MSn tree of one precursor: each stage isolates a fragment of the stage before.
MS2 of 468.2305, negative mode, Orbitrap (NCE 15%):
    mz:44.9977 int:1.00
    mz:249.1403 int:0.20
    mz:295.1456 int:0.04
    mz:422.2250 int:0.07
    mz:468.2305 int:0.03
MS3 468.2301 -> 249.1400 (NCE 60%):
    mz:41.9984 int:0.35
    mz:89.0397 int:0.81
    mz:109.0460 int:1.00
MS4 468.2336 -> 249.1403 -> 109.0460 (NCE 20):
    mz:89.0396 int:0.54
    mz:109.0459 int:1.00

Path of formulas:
C26H31FN3O4- -(C9H14FNO4)-> C17H17N2-
{"adduct": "[M+HCOO]-", "formula": "C25H30FN3O2", "smiles": "c1cc(C)c(F)cc1CNC(=O)C1CCN(C(=O)NC2CC(c3ccccc3)C2)CC1"}
